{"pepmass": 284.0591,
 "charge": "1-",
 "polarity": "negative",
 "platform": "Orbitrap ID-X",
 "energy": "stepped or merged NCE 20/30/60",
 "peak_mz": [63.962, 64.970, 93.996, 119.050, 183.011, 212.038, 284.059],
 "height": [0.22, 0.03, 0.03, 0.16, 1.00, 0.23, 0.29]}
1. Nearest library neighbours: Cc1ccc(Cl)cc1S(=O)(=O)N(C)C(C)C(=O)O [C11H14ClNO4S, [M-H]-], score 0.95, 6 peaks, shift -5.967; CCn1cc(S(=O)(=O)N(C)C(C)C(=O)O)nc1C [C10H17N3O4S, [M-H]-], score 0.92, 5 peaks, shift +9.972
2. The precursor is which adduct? [M-H]-
3. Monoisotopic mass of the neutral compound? 285.0671
4. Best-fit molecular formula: C12H15NO5S
5. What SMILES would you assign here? CC(C(=O)O)N(C)S(=O)(=O)c1ccc2c(c1)CCO2
